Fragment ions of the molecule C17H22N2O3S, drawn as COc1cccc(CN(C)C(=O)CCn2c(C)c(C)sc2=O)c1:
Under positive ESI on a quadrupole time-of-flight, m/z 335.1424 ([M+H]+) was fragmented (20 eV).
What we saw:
           #          m/z    abundance        label
           1      121.065           17       C8H9O+
           2      130.033            4     C5H8NOS+
           3      142.033            6     C6H8NOS+
           4      184.043          100   C8H10NO2S+
           5      186.039            5
           6      206.118            8   C12H16NO2+
           7      207.084            3
           8      335.142            7 C17H23N2O3S+
